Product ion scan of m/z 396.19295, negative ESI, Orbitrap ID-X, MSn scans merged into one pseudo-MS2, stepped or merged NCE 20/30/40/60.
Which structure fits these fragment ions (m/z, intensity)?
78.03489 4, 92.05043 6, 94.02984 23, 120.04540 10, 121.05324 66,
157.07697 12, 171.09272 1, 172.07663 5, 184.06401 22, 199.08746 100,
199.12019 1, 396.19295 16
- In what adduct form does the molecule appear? [M-H]-
- Deduce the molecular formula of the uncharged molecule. C22H27N3O4
- formula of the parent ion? C22H26N3O4-
- 2D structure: C12(CO)CCC(CNC(=O)Nc3ccc(Oc4ccncc4)cc3C)(CC1)CO2
